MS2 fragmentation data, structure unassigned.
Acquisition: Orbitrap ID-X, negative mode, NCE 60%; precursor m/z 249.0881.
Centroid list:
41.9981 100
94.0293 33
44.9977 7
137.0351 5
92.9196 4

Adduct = [M-H]-
Formula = C12H14N2O4
Smiles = O=C(NCC1(C(=O)O)CCC1)c1cc[nH]c(=O)c1
Name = 1-{[(2-oxo-1,2-dihydropyridin-4-yl)formamido]methyl}cyclobutane-1-carboxylic acid
